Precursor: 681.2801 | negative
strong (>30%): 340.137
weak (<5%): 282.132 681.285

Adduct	[2M-H]-
Formula	C17H21F2NO4
Rdbe	7
Smiles	CC(NC(=O)C1CCC(F)(F)CC1)c1ccc(OCC(=O)O)cc1
Instrument	Bruker timsTOF Pro 2
Collision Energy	20 eV
Ccs	257.3
